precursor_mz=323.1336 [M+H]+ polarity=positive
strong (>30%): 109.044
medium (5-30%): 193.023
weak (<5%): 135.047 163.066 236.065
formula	C15H19FN4OS
fragments	236.065 C11H11FN3S+; 193.023 C9H6FN2S+; 109.044 C7H6F+
rdbe	8
groups	amide, benzene ring, aryl fluoride
smiles	CC(C)NC(=O)CN(C)c1nnc(Cc2ccc(F)cc2)s1
instrument	Orbitrap ID-X
collision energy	NCE 60
